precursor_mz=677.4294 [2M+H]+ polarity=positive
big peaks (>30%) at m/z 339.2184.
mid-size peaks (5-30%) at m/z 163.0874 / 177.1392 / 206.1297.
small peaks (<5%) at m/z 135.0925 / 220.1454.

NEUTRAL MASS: 338.2107
FORMULA: C20H26N4O
RDBE: 10
SMILES: C1(c2ccccc2)CN(C)CCN1C(=O)Cc1n[nH]c2c1CCCC2
INSTRUMENT: Bruker timsTOF Pro 2
COLLISION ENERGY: stepped 20/40/60 eV
CCS: 265.0
